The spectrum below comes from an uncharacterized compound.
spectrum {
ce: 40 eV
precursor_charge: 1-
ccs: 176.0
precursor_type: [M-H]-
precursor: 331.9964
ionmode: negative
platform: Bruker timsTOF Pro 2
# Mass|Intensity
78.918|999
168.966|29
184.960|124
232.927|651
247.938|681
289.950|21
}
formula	C12H16BrNO3S
smiles	C=CCC(CO)NS(=O)(=O)c1cc(C)cc(Br)c1
